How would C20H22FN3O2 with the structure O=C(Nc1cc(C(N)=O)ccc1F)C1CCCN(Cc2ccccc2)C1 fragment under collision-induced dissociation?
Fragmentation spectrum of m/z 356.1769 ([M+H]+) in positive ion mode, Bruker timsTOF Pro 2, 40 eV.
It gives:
LARGE (30-100%): [91.054 [C7H7+]]
MEDIUM (5-30%): [202.123 [C13H16NO+], 174.128 [C12H16N+]]
SMALL (0-5%): [229.098 [C13H13N2O2+], 134.097, 110.060 [C6H8NO+], 84.081 [C5H10N+]]
Collision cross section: 181.2
